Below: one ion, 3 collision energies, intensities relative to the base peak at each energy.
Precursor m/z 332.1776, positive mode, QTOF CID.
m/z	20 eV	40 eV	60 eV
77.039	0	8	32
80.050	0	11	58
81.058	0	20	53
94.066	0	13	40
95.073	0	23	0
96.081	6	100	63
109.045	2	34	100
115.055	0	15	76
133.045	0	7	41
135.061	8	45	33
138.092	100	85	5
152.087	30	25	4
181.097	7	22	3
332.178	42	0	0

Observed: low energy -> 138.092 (C8H12NO+) base peak; high energy -> 109.045 (C7H6F+) base peak.
Adduct: [M+H]+
Fragments: 181.097 C9H13N2O2+, 152.087 C9H11FN+, 138.092 C8H12NO+, 135.061 C9H8F+, 133.045 C9H6F+, 115.055 C9H7+, 109.045 C7H6F+, 96.081 C6H10N+
Formula: C18H22FN3O2
Smiles: Cc1noc(C)c1C(CC)NC(=O)NC1CC1c1cccc(F)c1
